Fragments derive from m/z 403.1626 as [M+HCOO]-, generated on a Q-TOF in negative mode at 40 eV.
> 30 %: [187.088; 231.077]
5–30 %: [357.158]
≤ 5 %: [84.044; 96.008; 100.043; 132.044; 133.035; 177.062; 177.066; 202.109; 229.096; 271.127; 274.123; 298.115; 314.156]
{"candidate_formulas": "C18H22N4O4 (+0.8 ppm), C11H22N10O2S (-1.1 ppm), C18H30O3S2 (+2.1 ppm), C18H22F4N2O (-6.8 ppm); 67 CHNOPSFCl formulas within 10 ppm", "formula": "C18H22N4O4", "fragments": "357.158 C18H21N4O4-, 187.088 C11H11N2O-", "neutral_losses": "CH2O2 (formic acid from the adduct) to 357.158", "groups": "amide; methoxy; benzene ring; morpholine; pyrazole", "smiles": "COc1ccc(Cn2cc(C(=O)N3CCOC(CC(N)=O)C3)cn2)cc1", "name": "2-(4-{1-[(4-methoxyphenyl)methyl]-1H-pyrazole-4-carbonyl}morpholin-2-yl)acetamide"}
